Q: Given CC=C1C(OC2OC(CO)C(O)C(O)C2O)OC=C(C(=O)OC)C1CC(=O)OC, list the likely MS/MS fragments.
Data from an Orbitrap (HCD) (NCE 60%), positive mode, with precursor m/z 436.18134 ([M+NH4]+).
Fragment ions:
moz 165.05449, h 1000, label C9H9O3+
moz 95.04881, h 224, label C6H7O+
moz 151.03874, h 161, label C8H7O3+
moz 123.04368, h 69, label C7H7O2+
moz 85.02806, h 27, label C4H5O2+
moz 137.05940, h 26, label C8H9O2+
